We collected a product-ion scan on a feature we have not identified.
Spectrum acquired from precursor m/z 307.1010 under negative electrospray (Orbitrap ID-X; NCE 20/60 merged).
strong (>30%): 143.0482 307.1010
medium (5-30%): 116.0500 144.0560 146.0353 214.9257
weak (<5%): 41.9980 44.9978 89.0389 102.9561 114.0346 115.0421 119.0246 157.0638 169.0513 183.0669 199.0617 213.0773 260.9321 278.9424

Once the [M-H]- adduct is accounted for, M = 307.1010 + 1.0073 = 308.1083 Da.
Even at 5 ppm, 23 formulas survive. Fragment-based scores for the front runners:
C14H14F2N4O2 -0.7 ppm, 88%
C17H13FN4O +3.0 ppm, 87%
C17H16N4S -4.2 ppm, 67%
C11H20F4O3S +4.4 ppm, 61%
With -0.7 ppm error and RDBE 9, C14H14F2N4O2 fits the fragments better than the alternatives.
Identify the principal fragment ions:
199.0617 C10H7N4O-, loss of C4H6F2O
144.0560 C8H6N3-, loss of C6H7F2NO2
143.0482 C8H5N3-, loss of C6H8F2NO2
116.0500 C8H6N-, loss of C6H7F2N3O2
Which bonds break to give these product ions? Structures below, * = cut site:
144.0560 *c1ccc(-c2ncn[nH]2)cc1
143.0482 *c1ccc(-c2ncn[nH]2)cc1
Everything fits O=C(c1ccc(-c2ncn[nH]2)cc1)N1CCOC(C(F)F)C1, a C14H14F2N4O2 molecule.
Mirror-image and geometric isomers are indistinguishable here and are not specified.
